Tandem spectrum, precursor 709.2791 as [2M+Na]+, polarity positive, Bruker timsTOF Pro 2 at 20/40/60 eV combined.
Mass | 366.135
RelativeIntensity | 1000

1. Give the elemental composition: C17H18FN5O2
